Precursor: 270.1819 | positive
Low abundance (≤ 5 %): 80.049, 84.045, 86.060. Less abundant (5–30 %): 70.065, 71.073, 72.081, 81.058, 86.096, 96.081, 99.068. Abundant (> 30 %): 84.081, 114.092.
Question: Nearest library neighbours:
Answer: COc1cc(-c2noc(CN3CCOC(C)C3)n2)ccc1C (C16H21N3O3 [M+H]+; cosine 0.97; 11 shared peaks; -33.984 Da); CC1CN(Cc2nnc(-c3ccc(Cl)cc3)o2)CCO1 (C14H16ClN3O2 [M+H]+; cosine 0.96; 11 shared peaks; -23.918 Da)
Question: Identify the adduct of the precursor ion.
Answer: [M+H]+
Question: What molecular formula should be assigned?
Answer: C13H23N3O3
Question: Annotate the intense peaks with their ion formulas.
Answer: 114.092 C6H12NO+; 96.081 C6H10N+; 84.081 C5H10N+
Question: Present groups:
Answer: amide, lactam, tertiary amine, morpholine
Question: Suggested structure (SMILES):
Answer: C1C(C)OCCN1CC(=O)NC1CCCCNC1=O
Question: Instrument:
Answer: Bruker timsTOF Pro 2
Question: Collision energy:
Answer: 60 eV
Question: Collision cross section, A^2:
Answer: 166.4
